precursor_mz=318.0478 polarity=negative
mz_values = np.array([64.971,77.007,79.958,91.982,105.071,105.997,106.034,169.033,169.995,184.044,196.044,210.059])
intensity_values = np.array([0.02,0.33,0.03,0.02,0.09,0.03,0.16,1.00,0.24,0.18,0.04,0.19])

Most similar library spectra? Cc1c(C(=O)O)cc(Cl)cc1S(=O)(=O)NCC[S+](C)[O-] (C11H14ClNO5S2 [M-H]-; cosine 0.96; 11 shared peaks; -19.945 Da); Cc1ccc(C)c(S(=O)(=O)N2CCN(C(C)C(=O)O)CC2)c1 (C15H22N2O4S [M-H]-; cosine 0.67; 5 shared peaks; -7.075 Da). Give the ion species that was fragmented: [M-H]-. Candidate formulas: C12H17NO5S2 (+0.8 ppm), C13H7F6N3 (+2.1 ppm), C11H12F2N3O4P (+5.4 ppm), C11H14ClN3O6 (-6.4 ppm), C10H14FN5O2S2 (-7.0 ppm); 71 CHNOPSFCl formulas within 10 ppm. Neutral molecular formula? C12H17NO5S2. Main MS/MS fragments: 169.995 C3H8NO3S2-, 169.033 C8H9O2S-, 77.007 C2H5OS-. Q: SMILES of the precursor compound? Cc1ccc(S(=O)(=O)NCCS(C)=O)c(C)c1C(=O)O. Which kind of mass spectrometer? Bruker timsTOF Pro 2. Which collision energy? 40 eV. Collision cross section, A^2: 163.8.
